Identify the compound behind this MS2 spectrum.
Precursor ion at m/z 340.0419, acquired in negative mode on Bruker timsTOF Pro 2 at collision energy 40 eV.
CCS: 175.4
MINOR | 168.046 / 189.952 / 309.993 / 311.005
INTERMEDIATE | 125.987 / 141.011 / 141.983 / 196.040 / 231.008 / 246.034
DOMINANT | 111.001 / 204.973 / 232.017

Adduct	[M-H]-
Neutral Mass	341.0489
Fragments	309.993 C13H9ClNO4S-; 204.973 C7H6ClO3S-; 141.011 C7H6ClO-; 111.001 C6H4Cl-
Formula	C15H16ClNO4S
Groups	methoxy, aniline nitrogen, sulfonamide, benzene ring, aryl chloride
Smiles	c1(Cl)ccc(S(=O)(=O)Nc2ccccc2OCC)cc1OC
